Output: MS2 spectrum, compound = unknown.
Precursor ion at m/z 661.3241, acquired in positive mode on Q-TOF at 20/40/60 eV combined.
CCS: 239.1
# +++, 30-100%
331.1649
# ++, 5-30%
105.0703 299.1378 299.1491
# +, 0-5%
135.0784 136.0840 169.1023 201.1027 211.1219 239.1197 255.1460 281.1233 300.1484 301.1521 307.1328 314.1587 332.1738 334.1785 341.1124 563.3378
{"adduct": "[2M+H]+", "formula": "C18H22N2O4", "groups": "carboxylic acid, methoxy, benzene ring, pyrazole", "smiles": "COCc1cccc(Cn2cc(C3OCCCC3C(=O)O)cn2)c1"}
